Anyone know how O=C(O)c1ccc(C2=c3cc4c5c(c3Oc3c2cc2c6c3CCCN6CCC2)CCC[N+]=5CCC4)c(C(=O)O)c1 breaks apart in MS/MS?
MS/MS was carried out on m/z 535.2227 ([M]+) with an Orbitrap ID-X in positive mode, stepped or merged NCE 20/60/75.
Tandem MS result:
Product m/z|Abund|label
435.1696|4|C28H23N2O3+
463.2010|7|C30H27N2O3+
479.1601|4|C29H23N2O5+
491.2324|5|C32H31N2O3+
505.1763|2|C31H25N2O5+
506.1824|3|C31H26N2O5+
507.1906|33|C31H27N2O5+
535.2219|100|C33H31N2O5+
